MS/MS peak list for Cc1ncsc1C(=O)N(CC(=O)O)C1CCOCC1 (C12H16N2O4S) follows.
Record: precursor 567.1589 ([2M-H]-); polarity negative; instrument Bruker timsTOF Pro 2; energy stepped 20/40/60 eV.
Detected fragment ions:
ProductMz | 98.007 | 123.055 | 140.072 | 154.020 | 283.076
int | 11 | 3 | 3 | 33 | 100
CCS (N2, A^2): 230.8
